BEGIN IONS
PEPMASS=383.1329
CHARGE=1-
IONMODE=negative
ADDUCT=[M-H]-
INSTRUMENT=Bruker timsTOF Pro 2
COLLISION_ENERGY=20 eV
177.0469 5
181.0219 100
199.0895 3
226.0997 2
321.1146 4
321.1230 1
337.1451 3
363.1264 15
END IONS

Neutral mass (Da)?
384.1398
Formula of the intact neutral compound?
C20H18F2N4O2
Label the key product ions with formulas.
363.1264 C20H16FN4O2-; 321.1146 C18H14FN4O-; 181.0219 C8H3F2N2O-; 177.0469 C9H6FN2O-
Suggested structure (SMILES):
CC(=O)Nc1cccc2c1CCN(Cc1noc(-c3ccc(F)cc3F)n1)C2
